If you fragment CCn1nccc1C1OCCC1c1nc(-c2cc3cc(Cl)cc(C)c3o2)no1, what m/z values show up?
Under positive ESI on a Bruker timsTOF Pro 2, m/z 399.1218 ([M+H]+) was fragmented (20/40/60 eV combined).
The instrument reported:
399.123 100
123.056 27
205.017 26
151.087 17
69.034 13
193.098 9
95.061 6
107.050 6
123.092 5
95.024 5
81.045 5
121.076 5
119.061 4
125.071 4
110.084 3
142.053 3
82.053 3
233.012 2
207.032 2
